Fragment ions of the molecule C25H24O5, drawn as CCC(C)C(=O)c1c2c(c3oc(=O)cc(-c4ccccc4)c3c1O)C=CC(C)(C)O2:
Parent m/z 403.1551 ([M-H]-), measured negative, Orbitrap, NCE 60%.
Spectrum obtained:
125.0603=100.0
273.0910=99.0 <C19H13O2->
303.0642=83.7 <C19H11O4->
